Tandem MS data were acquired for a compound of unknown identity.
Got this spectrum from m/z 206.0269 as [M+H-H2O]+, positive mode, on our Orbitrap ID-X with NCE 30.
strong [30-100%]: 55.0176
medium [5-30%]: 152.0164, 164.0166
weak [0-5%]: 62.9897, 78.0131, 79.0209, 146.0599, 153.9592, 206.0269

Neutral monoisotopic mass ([M+H-H2O]+): 206.0269 + 17.0033 = 223.0302 Da
Formula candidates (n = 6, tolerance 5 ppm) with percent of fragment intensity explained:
C10H9NO3S -0.6 ppm, 99%
C5H10ClN5OS +3.3 ppm, 17%
C7H7F2NO5 +4.3 ppm, 77%
No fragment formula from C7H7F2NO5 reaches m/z 152.0164, yet C10H9NO3S explains it as C7H6NOS+.
C10H9NO3S accounts for the largest share of fragment intensity and is selected (-0.6 ppm, RDBE 7).
Interpreting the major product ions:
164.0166 C8H6NOS+, loss of C2H2O
152.0164 C7H6NOS+, loss of C3H2O
55.0176 C3H3O+, loss of C7H5NOS
Annotated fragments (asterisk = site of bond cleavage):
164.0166 *Cn1sc2ccccc2c1=O
152.0164 *n1sc2ccccc2c1=O
55.0176 *CCC(*)=O
Verdict: O=C(O)CCn1sc2ccccc2c1=O (formula C10H9NO3S).
